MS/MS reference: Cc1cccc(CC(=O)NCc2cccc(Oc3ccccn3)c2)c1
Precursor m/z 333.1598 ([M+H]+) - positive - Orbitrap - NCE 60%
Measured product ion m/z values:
above 30% of base peak: 183.068 [C12H9NO+], 184.075 [C12H10NO+]. 5-30%: 156.080 [C11H10N+]. below 5%: 105.069 [C8H9+], 129.069, 154.065 [C11H8N+], 172.075 [C11H10NO+].
